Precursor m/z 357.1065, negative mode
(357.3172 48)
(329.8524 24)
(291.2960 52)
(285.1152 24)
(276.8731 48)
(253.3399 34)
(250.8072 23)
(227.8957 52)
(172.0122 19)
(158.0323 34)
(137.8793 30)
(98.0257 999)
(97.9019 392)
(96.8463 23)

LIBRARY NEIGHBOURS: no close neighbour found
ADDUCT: [M-H]-
CANDIDATE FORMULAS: C16H17F3N2O4 (-0.7 ppm), C17H13F3N6 (-4.5 ppm), C19H16F6 (-5.1 ppm), C17H24FO3PS (-8.4 ppm); 102 CHNOPSFCl formulas within 10 ppm
FORMULA: C16H17F3N2O4
RDBE: 8
SMILES: O=C(O)c1cccc(CCNC(=O)C2CC(=O)N(CC(F)(F)F)C2)c1
INSTRUMENT: Bruker timsTOF Pro 2
COLLISION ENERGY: 60 eV
CCS: 197.1
